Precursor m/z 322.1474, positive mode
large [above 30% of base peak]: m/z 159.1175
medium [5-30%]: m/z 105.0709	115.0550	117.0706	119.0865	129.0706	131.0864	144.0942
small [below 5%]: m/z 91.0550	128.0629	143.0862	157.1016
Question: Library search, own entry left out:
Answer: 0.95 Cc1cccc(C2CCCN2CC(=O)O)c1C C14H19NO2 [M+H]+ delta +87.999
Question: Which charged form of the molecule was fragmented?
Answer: [M+H]+
Question: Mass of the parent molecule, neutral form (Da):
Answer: 321.1399
Question: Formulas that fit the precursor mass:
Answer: C17H23NO3S (+0.8 ppm), C12H23F4NO2S (+4.9 ppm), C13H25ClN3O2P (+8.8 ppm), C13H19N7OS (+9.2 ppm); 33 CHNOPSFCl formulas within 10 ppm
Question: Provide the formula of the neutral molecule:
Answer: C17H23NO3S
Question: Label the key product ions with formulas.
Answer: 159.1175 C12H15+, 144.0942 C11H12+, 131.0864 C10H11+, 129.0706 C10H9+, 119.0865 C9H11+, 117.0706 C9H9+, 115.0550 C9H7+, 105.0709 C8H9+
Question: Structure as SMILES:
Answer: Cc1cccc2c1CC(C)(C)N(C(=O)CS(=O)(=O)C1CC1)C2
Question: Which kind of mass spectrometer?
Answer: Bruker timsTOF Pro 2
Question: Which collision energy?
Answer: 20/40/60 eV combined
Question: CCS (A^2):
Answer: 173.6
